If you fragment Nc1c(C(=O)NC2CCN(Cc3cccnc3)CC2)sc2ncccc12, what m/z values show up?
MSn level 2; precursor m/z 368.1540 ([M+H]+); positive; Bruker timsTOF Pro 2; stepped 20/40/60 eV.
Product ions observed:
**Tall (>30%)** 149.018 [C7H5N2S+] / 175.124 [C11H15N2+] / 177.013 [C8H5N2OS+] / 218.130 [C12H16N3O+] / 368.154 [C19H22N5OS+]
**Medium (5-30%)** 82.066 [C5H8N+] / 92.051 [C6H6N+] / 94.066 [C6H8N+] / 105.046 [C6H5N2+] / 122.007 / 151.033 [C7H7N2S+] / 192.150 [C11H18N3+] / 275.097 [C13H15N4OS+]
**Short (<5%)** 99.092 [C5H11N2+]
CCS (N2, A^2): 189.5
